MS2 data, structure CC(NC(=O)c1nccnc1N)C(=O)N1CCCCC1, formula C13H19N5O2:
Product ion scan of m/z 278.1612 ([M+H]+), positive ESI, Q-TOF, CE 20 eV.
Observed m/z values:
mz,intensity
86.097,619
122.036,64
165.078,999
193.073,324
278.162,345
